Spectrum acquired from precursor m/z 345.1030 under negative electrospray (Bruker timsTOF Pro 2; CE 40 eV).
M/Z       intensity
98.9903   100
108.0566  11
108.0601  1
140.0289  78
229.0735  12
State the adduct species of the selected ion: [M-H]-. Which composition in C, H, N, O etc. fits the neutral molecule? C16H18N4O3S. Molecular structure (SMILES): CC(Sc1nncn1C1CC1)C(=O)Nc1ccc2c(c1)OCCO2. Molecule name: 2-[(4-cyclopropyl-4H-1,2,4-triazol-3-yl)sulfanyl]-N-(2,3-dihydro-1,4-benzodioxin-6-yl)propanamide.
